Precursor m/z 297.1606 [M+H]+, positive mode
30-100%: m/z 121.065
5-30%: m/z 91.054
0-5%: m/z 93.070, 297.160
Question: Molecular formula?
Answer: C18H20N2O2
Question: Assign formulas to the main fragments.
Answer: 121.065 C8H9O+; 91.054 C7H7+
Question: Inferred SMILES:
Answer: c1cccc(OC)c1CN(CCO)Cc1ccc(C#N)cc1
Question: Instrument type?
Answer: Bruker timsTOF Pro 2
Question: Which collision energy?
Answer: 20 eV
Question: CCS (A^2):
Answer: 171.3
